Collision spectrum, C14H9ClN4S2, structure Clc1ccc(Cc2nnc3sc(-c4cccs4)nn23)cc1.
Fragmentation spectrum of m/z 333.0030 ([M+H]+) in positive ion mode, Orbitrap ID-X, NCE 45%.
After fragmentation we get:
123.0008:100 125.0149:21 126.9667:10 220.9949:10 95.9898:8 124.0086:6 333.0029:5 114.9667:4 83.9899:4 79.0287:3 236.0045:2
